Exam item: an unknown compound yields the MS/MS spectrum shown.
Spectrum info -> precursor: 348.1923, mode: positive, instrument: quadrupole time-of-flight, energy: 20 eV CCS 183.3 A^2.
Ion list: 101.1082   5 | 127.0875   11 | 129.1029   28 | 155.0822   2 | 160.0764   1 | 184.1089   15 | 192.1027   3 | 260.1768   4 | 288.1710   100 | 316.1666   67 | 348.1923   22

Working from [M+H]+: M = 348.1923 - 1.0073 = 347.1850 Da.
Candidate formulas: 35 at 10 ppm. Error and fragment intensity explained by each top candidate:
C11H25N9O2S -0.5 ppm, 100%
C18H25N3O4 +1.5 ppm, 100%
C14H21N9O2 +9.2 ppm, 100%
No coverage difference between C18H25N3O4 and C14H21N9O2 was observed; formula = C18H25N3O4 (+1.5 ppm, RDBE 8).
Sub-formulas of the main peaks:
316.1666 C17H22N3O3+, loss of methanol (CH4O)
288.1710 C16H22N3O2+, loss of C2H4O2
260.1768 C15H22N3O+, loss of C3H4O3
184.1089 C8H14N3O2+, loss of C10H12O2
129.1029 C6H13N2O+, loss of C12H13NO3
127.0875 C6H11N2O+, loss of C12H15NO3
101.1082 C5H13N2+, loss of C13H13NO4
Fragment-to-structure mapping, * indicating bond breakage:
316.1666 *C(=O)C(C)(CNC(=O)N1CC(=O)N(C)C(C)C1)c1ccccc1
288.1710 *C(C)(CNC(=O)N1CC(=O)N(C)C(C)C1)c1ccccc1
184.1089 *CNC(=O)N1CC(=O)N(C)C(C)C1
129.1029 *N1CC(=O)N(C)C(C)C1
We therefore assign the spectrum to COC(=O)C(C)(CNC(=O)N1CC(=O)N(C)C(C)C1)c1ccccc1, a compound of formula C18H25N3O4.
Heads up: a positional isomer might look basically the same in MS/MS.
